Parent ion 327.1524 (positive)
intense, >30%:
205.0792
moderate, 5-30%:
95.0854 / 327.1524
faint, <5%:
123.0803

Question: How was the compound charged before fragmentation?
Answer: [M+H]+
Question: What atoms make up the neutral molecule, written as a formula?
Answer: C19H22N2OS
Question: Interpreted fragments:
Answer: 205.0792 C11H13N2S+, 95.0854 C7H11+
Question: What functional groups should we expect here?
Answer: amide, benzene ring, thiazole
Question: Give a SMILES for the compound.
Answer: CCc1ccc(-c2csc(NC(=O)C3CC4CCC3C4)n2)cc1
Question: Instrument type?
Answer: Orbitrap ID-X
Question: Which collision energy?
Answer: 30% (normalized)
